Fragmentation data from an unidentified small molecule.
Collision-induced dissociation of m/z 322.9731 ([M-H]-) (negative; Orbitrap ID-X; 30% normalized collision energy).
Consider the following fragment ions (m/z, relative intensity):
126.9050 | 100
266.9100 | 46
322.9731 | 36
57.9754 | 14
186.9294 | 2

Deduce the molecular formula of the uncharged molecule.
C9H13IN2OS
Which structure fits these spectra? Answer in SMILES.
CCCCSc1nc(=O)c(I)c(C)[nH]1
